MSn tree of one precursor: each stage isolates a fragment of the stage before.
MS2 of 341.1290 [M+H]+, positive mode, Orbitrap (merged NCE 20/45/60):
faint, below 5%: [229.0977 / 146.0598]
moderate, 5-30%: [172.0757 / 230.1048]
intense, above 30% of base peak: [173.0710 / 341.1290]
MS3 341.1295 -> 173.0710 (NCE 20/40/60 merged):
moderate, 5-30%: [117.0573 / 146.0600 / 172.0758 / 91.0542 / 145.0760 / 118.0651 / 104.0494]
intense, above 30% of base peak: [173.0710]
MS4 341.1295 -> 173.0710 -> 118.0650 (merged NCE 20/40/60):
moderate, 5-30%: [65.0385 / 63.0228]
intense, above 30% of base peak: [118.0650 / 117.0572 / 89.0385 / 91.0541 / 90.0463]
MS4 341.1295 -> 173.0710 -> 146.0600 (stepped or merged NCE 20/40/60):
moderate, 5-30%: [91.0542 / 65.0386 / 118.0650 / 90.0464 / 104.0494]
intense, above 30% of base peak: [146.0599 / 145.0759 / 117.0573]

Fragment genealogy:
C19H18FN2O3+ -(C9H9FO2)-> C10H9N2O+ -(C2HNO)-> C8H8N+
C19H18FN2O3+ -(C9H9FO2)-> C10H9N2O+ -(CHN)-> C9H8NO+
Q: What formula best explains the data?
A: C19H17FN2O3
Q: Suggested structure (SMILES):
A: CC(Oc1ccccc1F)C(=O)NCc1cncc(-c2ccco2)c1
